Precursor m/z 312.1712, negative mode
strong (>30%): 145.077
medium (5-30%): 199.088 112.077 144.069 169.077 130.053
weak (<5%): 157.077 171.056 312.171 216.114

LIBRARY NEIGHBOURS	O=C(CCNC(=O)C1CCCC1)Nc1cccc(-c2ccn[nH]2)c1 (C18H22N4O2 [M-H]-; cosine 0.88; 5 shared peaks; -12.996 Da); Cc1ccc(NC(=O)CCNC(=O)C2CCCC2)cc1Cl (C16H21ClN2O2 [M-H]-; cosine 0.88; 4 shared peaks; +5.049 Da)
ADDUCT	[M-H]-
FORMULA	C18H23N3O2
SMILES	C1CCC(C(=O)NCCC(=O)Nc2ccc3[nH]c(C)cc3c2)C1
INSTRUMENT	Bruker timsTOF Pro 2
COLLISION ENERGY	40 eV
CCS	172.1
